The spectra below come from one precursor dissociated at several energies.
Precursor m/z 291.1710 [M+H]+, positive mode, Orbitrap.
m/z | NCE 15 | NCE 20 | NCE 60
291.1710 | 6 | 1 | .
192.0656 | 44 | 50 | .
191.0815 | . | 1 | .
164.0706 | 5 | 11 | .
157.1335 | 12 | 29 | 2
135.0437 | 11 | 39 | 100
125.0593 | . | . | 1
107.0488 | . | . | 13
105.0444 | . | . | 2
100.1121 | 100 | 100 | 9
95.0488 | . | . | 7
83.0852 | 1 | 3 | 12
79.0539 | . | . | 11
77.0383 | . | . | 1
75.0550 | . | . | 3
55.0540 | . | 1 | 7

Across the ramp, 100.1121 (C6H14N+) is the base peak at the low end and 135.0437 (C8H7O2+) at the high end.
Note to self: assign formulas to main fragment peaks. 192.0656 C10H10NO3+; 164.0706 C9H10NO2+; 157.1335 C8H17N2O+; 135.0437 C8H7O2+; 107.0488 C7H7O+; 100.1121 C6H14N+; 83.0852 C6H11+; 79.0539 C6H7+. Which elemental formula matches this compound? C16H22N2O3. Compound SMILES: c1(O)ccc(C)cc1C(=O)NCC(=O)NC1CCCCC1.
